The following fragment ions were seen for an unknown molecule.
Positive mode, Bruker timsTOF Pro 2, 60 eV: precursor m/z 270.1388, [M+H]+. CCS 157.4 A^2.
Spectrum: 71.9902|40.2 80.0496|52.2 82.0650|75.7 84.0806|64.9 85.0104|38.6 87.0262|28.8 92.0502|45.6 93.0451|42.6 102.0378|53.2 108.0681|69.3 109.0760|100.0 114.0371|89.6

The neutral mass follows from [M+H]+ as 270.1388 - 1.0073 = 269.1315 Da.
15 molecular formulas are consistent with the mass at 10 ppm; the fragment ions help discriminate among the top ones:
C11H19N5OS +1.8 ppm, 100%
C8H20FN5O2S -2.4 ppm, 72%
C9H24N3O2PS -4.3 ppm, 66%
C16H16FN3 -4.8 ppm, 64%
C13H20ClN3O +7.6 ppm, 64%
C11H19N5OS explains the most fragment signal, so it is taken as the formula (+1.8 ppm, 5 rings plus double bonds).
Interpretation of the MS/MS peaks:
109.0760 C6H9N2+, loss of C5H11N3OS
108.0681 C6H8N2+, loss of C5H12N3OS
93.0451 C5H5N2+, loss of C6H15N3OS
92.0502 C6H6N+, loss of C5H14N4OS
84.0806 C5H10N+, loss of C6H10N4OS; tetrahydropyridinium (piperidine type)
82.0650 C5H8N+, loss of C6H12N4OS
80.0496 C5H6N+, loss of C6H14N4OS
Correct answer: CC(C)c1nsc(NC2CCCN(C(N)=O)C2)n1 with formula C11H19N5OS
